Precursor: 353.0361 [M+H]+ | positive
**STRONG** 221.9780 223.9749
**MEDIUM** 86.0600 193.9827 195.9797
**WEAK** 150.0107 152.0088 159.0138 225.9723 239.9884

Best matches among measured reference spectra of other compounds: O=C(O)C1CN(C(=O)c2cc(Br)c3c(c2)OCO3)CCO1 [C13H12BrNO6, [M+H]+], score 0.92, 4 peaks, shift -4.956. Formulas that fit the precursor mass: C15H13ClN2O4S (+1.0 ppm), C20H10ClFO3 (-4.1 ppm), C8H15F2N2O7PS (-4.9 ppm), C12H10FN6O2PS (-5.5 ppm), C17H11ClF2O4 (-7.3 ppm); 151 CHNOPSFCl formulas within 10 ppm. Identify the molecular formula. C15H13ClN2O4S. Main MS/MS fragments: 221.9780 C10H5ClNOS+, 193.9827 C9H5ClNS+, 86.0600 C4H8NO+. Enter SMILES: O=C(O)C1COCCN1C(=O)c1csc(-c2cccc(Cl)c2)n1. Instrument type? Bruker timsTOF Pro 2. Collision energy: 40 eV. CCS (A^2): 178.9.
